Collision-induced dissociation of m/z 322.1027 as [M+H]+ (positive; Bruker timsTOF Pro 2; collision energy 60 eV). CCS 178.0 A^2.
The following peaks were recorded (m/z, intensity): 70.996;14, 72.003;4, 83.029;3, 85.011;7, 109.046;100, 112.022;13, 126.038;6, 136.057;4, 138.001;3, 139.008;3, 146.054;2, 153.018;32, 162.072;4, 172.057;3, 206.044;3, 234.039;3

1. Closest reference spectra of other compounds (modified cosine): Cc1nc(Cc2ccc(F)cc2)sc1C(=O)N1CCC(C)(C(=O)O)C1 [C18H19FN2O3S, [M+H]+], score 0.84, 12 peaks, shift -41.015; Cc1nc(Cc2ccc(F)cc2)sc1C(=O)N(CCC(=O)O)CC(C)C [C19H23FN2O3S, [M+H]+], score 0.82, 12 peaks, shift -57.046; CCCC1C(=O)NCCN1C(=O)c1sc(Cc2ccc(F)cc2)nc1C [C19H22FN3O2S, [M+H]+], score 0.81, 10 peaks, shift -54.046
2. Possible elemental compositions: C15H13F6N (+0.6 ppm), C12H17F2N3O3S (-1.4 ppm), C15H16FN3O2S (+2.2 ppm); 63 CHNOPSFCl formulas within 10 ppm
3. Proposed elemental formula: C15H16FN3O2S
4. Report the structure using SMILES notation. Cc1nc(Cc2ccc(F)cc2)sc1C(=O)NC(C)C(N)=O
